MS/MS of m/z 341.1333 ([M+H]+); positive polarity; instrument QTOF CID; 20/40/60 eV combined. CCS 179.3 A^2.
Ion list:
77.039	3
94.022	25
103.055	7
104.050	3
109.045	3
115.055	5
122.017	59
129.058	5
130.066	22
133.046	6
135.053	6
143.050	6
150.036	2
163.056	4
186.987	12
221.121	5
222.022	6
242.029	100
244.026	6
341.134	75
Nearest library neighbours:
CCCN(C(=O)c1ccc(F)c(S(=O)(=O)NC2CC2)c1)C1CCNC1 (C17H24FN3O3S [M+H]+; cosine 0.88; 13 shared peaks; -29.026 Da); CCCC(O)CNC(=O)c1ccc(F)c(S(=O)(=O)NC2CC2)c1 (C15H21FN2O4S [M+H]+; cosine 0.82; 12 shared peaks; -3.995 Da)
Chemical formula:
C16H21FN2O3S
Precursor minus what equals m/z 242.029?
C6H13N
List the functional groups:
amide; sulfonamide; benzene ring; aryl fluoride
Deduced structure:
C=C(C)CN(CC)C(=O)c1ccc(F)c(S(=O)(=O)NC2CC2)c1
